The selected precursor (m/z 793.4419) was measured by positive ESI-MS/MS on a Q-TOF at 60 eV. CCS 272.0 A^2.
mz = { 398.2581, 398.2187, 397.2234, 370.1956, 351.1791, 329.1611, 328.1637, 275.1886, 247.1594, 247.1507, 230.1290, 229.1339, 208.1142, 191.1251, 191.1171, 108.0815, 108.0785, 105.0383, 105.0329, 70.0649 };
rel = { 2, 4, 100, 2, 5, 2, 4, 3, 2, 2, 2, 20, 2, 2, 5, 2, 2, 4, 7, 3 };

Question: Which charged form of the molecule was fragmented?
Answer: [2M+H]+
Question: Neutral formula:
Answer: C22H28N4O3
Question: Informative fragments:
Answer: 105.0329 = benzoyl, 70.0649 = pyrrolinium (proline/pyrrolidine immonium)
Question: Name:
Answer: N-({4-benzoyl-1,4-diazabicyclo[3.2.1]octan-2-yl}methyl)-2-(3,5-dimethyl-1,2-oxazol-4-yl)propanamide
Question: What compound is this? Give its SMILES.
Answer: Cc1noc(C)c1C(C)C(=O)NCC1CN(C(=O)c2ccccc2)C2CCN1C2
